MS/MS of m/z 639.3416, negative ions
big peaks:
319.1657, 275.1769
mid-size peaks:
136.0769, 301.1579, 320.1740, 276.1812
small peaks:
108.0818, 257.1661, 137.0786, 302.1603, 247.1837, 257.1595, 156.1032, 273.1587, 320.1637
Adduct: [2M-H]-
Neutral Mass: 320.1736
Formula: C17H24N2O4
Smiles: C(=O)(O)CCC1CCCCN1C(=O)c1cc(O)nc(C(C)C)c1
Name: 3-{1-[2-hydroxy-6-(propan-2-yl)pyridine-4-carbonyl]piperidin-2-yl}propanoic acid
Instrument: Bruker timsTOF Pro 2
Collision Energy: 60 eV
Ccs: 245.9
